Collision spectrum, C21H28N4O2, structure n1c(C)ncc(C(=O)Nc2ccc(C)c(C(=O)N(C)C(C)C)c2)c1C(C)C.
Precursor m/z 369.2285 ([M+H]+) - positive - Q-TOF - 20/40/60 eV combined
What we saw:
94.0657|3
118.0655|3
135.0919|5
145.0763|8
161.0713|5
163.0869|52
199.0871|2
212.1057|4
268.1448|6
296.1399|100
309.1715|3
369.2291|44
Ion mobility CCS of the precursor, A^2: 187.2
